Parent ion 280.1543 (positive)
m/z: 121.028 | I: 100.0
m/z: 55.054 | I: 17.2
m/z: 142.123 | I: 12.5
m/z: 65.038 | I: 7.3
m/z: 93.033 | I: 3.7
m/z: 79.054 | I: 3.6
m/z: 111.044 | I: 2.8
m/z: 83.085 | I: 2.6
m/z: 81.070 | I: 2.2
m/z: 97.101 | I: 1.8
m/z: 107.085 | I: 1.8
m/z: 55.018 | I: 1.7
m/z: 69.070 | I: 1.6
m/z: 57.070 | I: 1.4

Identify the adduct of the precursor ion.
[M+H]+
What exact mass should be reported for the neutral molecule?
279.1471
Which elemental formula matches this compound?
C15H21NO4
Report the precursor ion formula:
C15H22NO4+
Compound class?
Benzoic acids and derivatives
Top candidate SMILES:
O=C(O)CCCCCCCNC(=O)c1ccccc1O
What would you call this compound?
Salcaprozic acid
MS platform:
Orbitrap ID-X
Which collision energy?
60% (normalized)
